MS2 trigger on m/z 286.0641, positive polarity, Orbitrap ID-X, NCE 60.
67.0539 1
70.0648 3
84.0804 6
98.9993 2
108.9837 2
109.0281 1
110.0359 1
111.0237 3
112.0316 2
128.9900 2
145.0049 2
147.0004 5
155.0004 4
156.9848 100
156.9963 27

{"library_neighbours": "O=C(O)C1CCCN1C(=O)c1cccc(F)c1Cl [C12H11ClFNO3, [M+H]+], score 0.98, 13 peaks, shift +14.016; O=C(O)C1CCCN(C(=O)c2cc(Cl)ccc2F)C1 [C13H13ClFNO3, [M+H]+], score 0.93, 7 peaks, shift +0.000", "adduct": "[M+H]+", "neutral_mass": "285.0568", "formula": "C13H13ClFNO3", "rdbe": "7", "groups": "carboxylic acid, amide, benzene ring, aryl fluoride, aryl chloride", "smiles": "C(=O)(NC1(C(=O)O)CCCC1)c1cccc(F)c1Cl"}
